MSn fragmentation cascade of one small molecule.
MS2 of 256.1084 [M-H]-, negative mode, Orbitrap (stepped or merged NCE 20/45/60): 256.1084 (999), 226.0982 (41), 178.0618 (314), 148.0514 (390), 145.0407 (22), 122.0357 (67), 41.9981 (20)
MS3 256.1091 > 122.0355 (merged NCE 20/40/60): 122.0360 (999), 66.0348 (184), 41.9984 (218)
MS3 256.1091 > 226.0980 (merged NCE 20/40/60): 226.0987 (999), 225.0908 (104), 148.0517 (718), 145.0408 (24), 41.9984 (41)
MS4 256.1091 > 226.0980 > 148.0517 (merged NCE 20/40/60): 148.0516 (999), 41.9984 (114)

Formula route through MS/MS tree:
C14H14N3O2- -(C9H10O)-> C5H4N3O-
C14H14N3O2- -(CH2O)-> C13H12N3O- -(C6H6)-> C7H6N3O-
Q: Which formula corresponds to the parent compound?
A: C14H15N3O2
Q: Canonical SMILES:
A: O=C(Nc1cc(C2CCCO2)n[nH]1)c1ccccc1
Q: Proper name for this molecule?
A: N-[3-(oxolan-2-yl)-1H-pyrazol-5-yl]benzamide
